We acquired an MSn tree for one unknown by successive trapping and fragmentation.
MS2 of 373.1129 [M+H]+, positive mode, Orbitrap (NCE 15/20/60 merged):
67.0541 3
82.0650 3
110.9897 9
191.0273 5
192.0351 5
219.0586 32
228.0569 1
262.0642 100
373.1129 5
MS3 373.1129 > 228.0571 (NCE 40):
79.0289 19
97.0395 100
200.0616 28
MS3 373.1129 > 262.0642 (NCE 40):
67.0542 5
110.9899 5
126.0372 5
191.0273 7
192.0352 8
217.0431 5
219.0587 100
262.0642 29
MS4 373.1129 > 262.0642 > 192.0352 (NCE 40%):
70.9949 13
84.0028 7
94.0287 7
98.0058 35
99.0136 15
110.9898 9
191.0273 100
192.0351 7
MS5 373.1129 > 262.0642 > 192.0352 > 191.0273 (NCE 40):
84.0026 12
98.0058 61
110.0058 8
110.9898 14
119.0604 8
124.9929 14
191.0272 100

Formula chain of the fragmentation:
C18H18FN4O2S+ -(C6H6FN)-> C12H12N3O2S+ -(C3H4NO)-> C9H8N2OS+ -(H)-> C9H7N2OS+
formula: C18H17FN4O2S
smiles: O=C(Nc1ccc(F)cc1)N1CCC(c2nnc(-c3ccco3)s2)CC1
